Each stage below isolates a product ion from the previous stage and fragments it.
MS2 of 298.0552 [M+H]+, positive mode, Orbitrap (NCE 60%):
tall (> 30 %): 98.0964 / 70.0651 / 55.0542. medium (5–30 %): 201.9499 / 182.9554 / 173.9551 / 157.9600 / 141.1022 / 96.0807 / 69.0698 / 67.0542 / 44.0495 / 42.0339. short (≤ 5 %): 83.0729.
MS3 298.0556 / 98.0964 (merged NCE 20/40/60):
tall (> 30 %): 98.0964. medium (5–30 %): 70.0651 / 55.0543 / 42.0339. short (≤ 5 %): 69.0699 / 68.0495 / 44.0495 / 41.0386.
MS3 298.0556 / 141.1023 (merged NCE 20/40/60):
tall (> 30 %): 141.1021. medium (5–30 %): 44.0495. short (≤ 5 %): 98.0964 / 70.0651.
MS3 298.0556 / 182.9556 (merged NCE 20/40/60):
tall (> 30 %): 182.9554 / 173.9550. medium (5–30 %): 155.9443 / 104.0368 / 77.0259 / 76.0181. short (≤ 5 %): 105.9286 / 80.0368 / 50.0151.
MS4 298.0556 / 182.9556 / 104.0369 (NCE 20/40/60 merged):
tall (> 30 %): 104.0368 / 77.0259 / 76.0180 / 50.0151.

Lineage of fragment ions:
C12H17BrN3O+, minus C6H5BrN2O gives C6H12N+
C12H17BrN3O+, minus C5H4BrN gives C7H13N2O+
C12H17BrN3O+, minus C6H13NO gives C6H4BrN2+, minus Br gives C6H4N2+
Which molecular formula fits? C12H16BrN3O
Top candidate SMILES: N1(C)CCC(NC(=O)c2ncccc2Br)CC1
Assigned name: 3-Bromo-N-(1-methylpiperidin-4-yl)picolinamide
